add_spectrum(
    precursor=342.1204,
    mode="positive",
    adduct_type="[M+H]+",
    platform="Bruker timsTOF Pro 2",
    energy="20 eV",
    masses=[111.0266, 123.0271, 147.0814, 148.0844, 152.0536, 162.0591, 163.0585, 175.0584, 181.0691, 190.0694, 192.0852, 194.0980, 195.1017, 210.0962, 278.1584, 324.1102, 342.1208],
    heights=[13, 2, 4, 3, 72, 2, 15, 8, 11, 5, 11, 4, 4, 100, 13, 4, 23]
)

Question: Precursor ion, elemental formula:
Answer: C16H24NO3S2+
Question: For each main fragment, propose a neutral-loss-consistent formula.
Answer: 210.0962 C11H16NOS+; 192.0852 C11H14NS+; 190.0694 C11H12NS+; 181.0691 C10H13OS+; 175.0584 C11H11S+; 163.0585 C10H11S+; 152.0536 C8H10NS+; 111.0266 C6H7S+
Question: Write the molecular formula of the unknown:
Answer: C16H23NO3S2
Question: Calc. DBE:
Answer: 6
Question: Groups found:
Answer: sulfonamide, piperidine, thiophene
Question: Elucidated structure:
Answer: O=S(=O)(CC1CCC1)N1CCC2(CC1)OCCc1ccsc12
